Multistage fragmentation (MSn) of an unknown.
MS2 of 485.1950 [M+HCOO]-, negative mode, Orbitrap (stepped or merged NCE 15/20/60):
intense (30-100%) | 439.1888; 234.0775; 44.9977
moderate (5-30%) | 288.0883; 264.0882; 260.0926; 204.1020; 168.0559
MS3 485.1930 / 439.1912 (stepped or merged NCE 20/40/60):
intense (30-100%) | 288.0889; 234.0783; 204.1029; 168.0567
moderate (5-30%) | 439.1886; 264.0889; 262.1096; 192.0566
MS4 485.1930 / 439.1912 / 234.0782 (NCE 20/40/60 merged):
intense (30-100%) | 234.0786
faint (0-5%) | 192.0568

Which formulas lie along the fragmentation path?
C26H25N6O4-, minus CH2O2 gives C25H23N6O2-, minus C12H15NO2 gives C13H8N5-
FORMULA	C25H24N6O2
SMILES	CCOc1cccc(CNC(=O)CCc2nnc3c4cc(-c5ccccc5)nn4ccn23)c1
